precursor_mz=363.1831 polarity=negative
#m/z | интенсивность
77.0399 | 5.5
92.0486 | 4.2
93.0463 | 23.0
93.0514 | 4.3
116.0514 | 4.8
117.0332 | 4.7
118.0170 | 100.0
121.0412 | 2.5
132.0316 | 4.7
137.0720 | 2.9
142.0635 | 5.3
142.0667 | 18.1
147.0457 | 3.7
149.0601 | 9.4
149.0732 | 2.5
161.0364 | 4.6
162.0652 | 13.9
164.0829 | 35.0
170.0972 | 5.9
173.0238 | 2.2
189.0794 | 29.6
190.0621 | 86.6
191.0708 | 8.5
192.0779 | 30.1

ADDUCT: [M-H]-
NEUTRAL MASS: 364.1899
FORMULA: C21H24N4O2
FRAGMENTS: 192.0779 C9H10N3O2-; 191.0708 C9H9N3O2-; 190.0621 C9H8N3O2-; 189.0794 C9H9N4O-; 164.0829 C8H10N3O-; 142.0667 C10H8N-; 118.0170 C6H2N2O-; 93.0463 C5H5N2-
RDBE: 12
GROUPS: amide; urea; benzene ring; pyridine
SMILES: CN(C)C(=O)c1cc(NC(=O)N2CC3(CCC3)C2c2ccccc2)ccn1
INSTRUMENT: Bruker timsTOF Pro 2
COLLISION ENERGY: 60 eV
CCS: 201.8
